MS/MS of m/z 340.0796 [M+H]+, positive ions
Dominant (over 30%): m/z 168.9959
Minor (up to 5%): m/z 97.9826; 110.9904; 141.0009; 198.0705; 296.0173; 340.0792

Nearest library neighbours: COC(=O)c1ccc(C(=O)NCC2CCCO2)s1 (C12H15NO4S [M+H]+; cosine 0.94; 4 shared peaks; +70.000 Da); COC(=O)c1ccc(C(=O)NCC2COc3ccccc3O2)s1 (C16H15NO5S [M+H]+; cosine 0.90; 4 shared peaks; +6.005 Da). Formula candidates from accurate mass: C12H17ClF2N3O2P (+2.4 ppm), C10H14FN3O9 (+2.7 ppm), C14H17N3O3S2 (+3.5 ppm); 91 CHNOPSFCl formulas within 10 ppm. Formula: C14H17N3O3S2. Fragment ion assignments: 296.0173 C11H10N3O3S2+; 168.9959 C7H5O3S+. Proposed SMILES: CCC(CC)c1nnc(NC(=O)c2ccc(C(=O)OC)s2)s1. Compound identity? methyl 5-{[5-(pentan-3-yl)-1,3,4-thiadiazol-2-yl]carbamoyl}thiophene-2-carboxylate. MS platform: Bruker timsTOF Pro 2. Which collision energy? 40 eV. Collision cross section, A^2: 181.7.
